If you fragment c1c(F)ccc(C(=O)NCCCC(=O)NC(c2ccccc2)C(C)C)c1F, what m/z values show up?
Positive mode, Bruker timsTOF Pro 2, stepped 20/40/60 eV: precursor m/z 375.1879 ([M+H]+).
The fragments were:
m/z=91.0548; ab=1000
m/z=105.0706; ab=73
m/z=113.0206; ab=50; label=C6H3F2+
m/z=133.1021; ab=294
m/z=141.0155; ab=792; label=C7H3F2O+
m/z=226.0680; ab=287; label=C11H10F2NO2+
m/z=243.0944; ab=229; label=C11H13F2N2O2+
m/z=375.1885; ab=100; label=C21H25F2N2O2+
